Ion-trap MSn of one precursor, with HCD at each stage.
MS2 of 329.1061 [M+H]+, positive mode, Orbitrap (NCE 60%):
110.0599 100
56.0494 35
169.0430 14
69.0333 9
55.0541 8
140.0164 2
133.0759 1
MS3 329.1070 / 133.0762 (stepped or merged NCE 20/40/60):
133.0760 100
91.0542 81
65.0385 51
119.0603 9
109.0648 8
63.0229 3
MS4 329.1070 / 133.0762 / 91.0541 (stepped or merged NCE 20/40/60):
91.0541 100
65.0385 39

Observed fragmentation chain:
C16H17N4O2S+, minus C8H8N2O2S gives C8H9N2+, minus CH2N2 gives C7H7+
Neutral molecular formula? C16H16N4O2S. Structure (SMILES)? Cc1ccc(-c2noc(CSc3nc(=O)c(C)c(C)[nH]3)n2)cc1.
